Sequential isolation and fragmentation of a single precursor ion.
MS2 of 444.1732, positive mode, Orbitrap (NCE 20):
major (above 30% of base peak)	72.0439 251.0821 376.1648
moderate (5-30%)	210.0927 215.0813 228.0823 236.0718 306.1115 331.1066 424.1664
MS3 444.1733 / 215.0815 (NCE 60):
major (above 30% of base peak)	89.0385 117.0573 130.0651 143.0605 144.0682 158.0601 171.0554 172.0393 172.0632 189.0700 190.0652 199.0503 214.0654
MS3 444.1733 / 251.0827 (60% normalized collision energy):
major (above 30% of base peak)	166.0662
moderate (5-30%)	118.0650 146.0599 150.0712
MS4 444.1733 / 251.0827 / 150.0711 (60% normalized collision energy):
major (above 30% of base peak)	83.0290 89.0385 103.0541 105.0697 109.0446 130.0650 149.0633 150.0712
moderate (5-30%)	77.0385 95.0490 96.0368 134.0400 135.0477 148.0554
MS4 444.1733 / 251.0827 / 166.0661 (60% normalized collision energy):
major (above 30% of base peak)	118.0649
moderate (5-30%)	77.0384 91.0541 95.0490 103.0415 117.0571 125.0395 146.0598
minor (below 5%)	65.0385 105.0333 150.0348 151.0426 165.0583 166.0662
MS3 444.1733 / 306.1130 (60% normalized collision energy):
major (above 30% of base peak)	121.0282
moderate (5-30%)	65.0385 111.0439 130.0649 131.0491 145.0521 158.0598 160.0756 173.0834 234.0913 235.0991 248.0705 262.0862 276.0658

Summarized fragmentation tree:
C23H24F2N3O4+, minus C11H13F2NO2 gives C12H11N2O2+
adduct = [M+H]+
formula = C23H23F2N3O4
smiles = COc1cccc(C2(c3noc(C(F)(F)c4ccccc4OCC(=O)N(C)C)n3)CC2)c1
